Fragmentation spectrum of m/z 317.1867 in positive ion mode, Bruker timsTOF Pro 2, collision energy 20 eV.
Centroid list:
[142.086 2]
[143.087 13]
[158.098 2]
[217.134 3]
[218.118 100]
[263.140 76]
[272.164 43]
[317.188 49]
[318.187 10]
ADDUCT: [M+H]+
FORMULA: C18H24N2O3
SMILES: NC(=O)C1(c2ccccc2)CCN(C(=O)COCC2CC2)CC1
